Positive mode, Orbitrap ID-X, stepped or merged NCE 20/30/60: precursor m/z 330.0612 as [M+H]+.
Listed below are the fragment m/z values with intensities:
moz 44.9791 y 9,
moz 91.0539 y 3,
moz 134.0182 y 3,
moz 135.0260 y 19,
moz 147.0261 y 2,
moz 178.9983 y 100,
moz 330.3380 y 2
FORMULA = C17H15NO2S2
SMILES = COc1ccc(C(=O)NC(c2ccsc2)c2cccs2)cc1
